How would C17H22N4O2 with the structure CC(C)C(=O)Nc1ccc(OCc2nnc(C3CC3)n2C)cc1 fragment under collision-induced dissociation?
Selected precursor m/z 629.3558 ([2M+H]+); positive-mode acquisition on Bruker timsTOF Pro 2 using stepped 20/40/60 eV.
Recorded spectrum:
[315.1819,100] C17H23N4O2+
[137.0953,23]
[136.0875,14] C7H10N3+
[122.0718,3] C6H8N3+
[297.1737,3] C17H21N4O+
Collision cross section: 242.8
